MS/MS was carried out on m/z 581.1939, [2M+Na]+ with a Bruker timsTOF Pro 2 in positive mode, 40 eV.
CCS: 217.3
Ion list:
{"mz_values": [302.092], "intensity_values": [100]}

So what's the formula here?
C13H14FN3O3
Determine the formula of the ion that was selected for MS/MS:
C26H28F2N6NaO6+
